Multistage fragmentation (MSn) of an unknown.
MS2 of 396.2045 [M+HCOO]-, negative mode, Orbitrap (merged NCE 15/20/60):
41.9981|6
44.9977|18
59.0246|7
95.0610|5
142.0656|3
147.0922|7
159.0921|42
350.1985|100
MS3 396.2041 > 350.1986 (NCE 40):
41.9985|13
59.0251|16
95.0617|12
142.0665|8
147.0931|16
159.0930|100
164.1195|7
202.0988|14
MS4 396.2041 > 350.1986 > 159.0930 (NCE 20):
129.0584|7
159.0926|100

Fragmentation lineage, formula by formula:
C21H26N5O3- -(CH2O2)-> C20H24N5O- -(C10H13N3O)-> C10H11N2-
1. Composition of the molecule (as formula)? C20H25N5O
2. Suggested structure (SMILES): Cc1n[nH]c(C)c1C1CCCN1C(=O)NCCc1c[nH]c2ccccc12
